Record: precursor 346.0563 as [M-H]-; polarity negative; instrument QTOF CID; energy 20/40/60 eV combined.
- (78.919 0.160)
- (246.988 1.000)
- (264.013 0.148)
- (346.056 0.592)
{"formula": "C16H18BrN3O", "precursor_ion": "C16H17BrN3O-", "diagnostic_ions": "78.919 = bromide", "smiles": "C=CCCC(=O)NC(C)c1nc(-c2ccc(Br)cc2)c[nH]1"}
